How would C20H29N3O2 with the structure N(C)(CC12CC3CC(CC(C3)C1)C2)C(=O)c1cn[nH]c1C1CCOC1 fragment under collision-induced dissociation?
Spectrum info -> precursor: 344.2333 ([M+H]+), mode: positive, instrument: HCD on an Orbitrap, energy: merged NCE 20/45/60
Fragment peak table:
strong | 119.0602, 149.1324, 180.1747, 344.2326
medium | 81.0696, 93.0697, 107.0853, 165.0659
